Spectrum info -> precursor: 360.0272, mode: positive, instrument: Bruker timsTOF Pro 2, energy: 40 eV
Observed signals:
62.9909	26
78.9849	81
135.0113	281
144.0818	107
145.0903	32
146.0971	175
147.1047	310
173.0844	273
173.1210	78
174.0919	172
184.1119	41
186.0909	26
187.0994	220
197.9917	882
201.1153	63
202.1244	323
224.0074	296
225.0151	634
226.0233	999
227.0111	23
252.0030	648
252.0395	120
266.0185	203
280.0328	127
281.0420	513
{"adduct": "[M+H]+", "formula": "C14H18BrNO3S", "smiles": "Cc1c(Br)ccc2c1N(C(=O)C(C)S(C)(=O)=O)CCC2"}
